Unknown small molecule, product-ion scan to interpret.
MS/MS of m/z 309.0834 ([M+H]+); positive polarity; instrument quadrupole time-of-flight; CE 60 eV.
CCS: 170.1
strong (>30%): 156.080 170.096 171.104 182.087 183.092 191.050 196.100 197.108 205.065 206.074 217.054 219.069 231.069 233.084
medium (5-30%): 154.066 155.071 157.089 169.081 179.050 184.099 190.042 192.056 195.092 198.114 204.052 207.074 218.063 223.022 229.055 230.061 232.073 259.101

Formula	C15H17ClN2OS
Smiles	Cc1cc(N2CCS(=O)CC2)c2cc(Cl)cc(C)c2n1
Name	4-(6-chloro-2,8-dimethylquinolin-4-yl)-1lambda4-thiomorpholin-1-one
